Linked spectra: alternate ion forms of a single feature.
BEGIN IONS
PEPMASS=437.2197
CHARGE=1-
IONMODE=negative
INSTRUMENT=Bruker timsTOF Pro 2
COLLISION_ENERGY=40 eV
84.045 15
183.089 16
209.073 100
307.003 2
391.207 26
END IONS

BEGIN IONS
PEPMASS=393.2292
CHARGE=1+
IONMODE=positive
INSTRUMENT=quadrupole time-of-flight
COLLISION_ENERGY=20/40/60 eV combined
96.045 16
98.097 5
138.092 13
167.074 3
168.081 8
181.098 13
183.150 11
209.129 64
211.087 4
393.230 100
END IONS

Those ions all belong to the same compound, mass 392.2215 from 437.2197 as [M+HCOO]-; 392.2219 from 393.2292 as [M+H]+.
- Which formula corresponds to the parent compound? C23H28N4O2
- Fragmentation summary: from the [M+HCOO]- precursor, 209.073 C13H9N2O-, 84.045 C4H6NO-
- SMILES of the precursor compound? O=C(NCc1cccc(-c2cccnc2)c1)N1CCCC(N2CCCC2=O)CC1
